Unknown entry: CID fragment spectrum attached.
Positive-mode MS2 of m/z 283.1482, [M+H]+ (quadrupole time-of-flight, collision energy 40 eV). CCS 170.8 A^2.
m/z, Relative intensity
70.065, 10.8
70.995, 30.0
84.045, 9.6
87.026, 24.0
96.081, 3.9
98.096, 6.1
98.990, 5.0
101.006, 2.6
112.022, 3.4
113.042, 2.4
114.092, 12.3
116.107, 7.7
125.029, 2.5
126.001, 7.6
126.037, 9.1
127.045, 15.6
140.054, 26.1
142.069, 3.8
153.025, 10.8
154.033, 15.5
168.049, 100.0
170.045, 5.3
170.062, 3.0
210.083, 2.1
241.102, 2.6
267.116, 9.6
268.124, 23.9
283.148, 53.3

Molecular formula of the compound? C14H22N2O2S
Output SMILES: Cc1nc(C(C)C)sc1C(=O)N1CC(C)OC(C)C1
